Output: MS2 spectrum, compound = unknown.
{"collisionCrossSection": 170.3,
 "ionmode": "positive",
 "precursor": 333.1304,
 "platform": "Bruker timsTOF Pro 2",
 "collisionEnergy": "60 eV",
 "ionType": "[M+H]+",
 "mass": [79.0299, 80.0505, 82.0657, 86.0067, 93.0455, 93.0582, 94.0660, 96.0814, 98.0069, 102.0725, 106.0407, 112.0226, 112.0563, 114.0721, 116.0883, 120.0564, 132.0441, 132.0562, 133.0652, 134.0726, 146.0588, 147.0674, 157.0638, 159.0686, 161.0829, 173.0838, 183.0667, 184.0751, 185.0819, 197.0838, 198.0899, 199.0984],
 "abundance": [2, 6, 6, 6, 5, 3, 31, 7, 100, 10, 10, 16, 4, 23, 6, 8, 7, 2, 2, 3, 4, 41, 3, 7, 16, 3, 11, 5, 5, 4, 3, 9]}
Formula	C15H17FN6S
Name	3-({[(2S,4S)-4-fluoro-1-[(1,3-thiazol-2-yl)methyl]pyrrolidin-2-yl]methyl}(methyl)amino)pyrazine-2-carbonitrile
Smiles	CN(CC1CC(F)CN1Cc1nccs1)c1nccnc1C#N
